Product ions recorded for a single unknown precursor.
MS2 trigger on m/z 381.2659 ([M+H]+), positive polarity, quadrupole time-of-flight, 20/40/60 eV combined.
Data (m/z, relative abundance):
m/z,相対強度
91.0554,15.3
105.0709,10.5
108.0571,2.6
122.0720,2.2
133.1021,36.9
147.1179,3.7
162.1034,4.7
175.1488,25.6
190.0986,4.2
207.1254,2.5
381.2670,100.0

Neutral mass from [M+H]+: 381.2659 - 1.0073 = 380.2586 Da.
28 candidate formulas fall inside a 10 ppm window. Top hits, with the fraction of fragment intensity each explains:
C20H33FN4O2 -0.3 ppm, 100%
C23H32N4O +2.7 ppm, 100%
C20H36N4OS -6.2 ppm, 100%
Candidate C23H32N4O preferred (+2.7 ppm, RDBE 10); candidates such as C20H33FN4O2 achieve the same coverage only with more heteroatom kinds.
Main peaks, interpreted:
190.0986 C10H12N3O+, loss of C13H21N
175.1488 C13H19+, loss of C10H14N4O
162.1034 C9H12N3+, loss of C14H21NO
133.1021 C10H13+, loss of C13H20N4O
105.0709 C8H9+, loss of C15H24N4O
91.0554 C7H7+, loss of C16H26N4O; benzyl/tropylium
Q: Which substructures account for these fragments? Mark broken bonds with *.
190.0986 *C(=O)C1CCN(c2cnccn2)CC1
175.1488 *C(c1ccc(C(C)C)cc1)C(C)C
162.1034 *C1CCN(c2cnccn2)CC1
Hence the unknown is CC(C)c1ccc(C(NC(=O)C2CCN(c3cnccn3)CC2)C(C)C)cc1, corresponding to C23H32N4O.
The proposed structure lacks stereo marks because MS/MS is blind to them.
